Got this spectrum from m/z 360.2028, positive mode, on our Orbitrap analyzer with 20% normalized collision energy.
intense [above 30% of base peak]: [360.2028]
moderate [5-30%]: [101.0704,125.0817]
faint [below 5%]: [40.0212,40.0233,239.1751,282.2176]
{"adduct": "[M+H]+", "formula": "C18H25N5O3", "precursor_ion": "C18H26N5O3+", "smiles": "N(CC(C)Cc1ccc(OC)c(OC)c1)C(=O)N1CCn2cnnc2C1"}
